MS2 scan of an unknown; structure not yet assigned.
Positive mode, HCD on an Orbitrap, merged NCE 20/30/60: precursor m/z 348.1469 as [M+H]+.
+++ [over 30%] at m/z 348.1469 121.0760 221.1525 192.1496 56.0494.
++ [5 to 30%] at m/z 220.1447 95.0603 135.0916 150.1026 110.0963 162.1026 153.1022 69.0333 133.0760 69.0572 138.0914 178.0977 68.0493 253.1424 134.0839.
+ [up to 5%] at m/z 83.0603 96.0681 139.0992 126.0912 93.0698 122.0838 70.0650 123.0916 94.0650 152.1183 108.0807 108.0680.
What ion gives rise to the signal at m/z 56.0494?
C3H6N+
Write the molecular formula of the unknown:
C18H22ClN3O2
Substructures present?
amide; benzene ring; pyrazole; aryl chloride
Please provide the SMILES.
c1c(C)cnn1CC1CN(C(=O)C(C)(C)Oc2ccc(Cl)cc2)C1
Title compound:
2-(4-chlorophenoxy)-2-methyl-1-{3-[(4-methyl-1H-pyrazol-1-yl)methyl]azetidin-1-yl}propan-1-one
